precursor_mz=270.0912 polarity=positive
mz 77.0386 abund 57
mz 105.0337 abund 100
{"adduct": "[M+H]+", "formula": "C11H15N3O3S", "precursor_ion": "C11H16N3O3S+", "diagnostic_ions": "105.0337 = benzoyl, 77.0386 = phenyl", "smiles": "NS(=O)(=O)N1CCN(C(=O)c2ccccc2)CC1", "instrument": "Bruker timsTOF Pro 2", "collision_energy": "40 eV", "ccs": "156.1"}
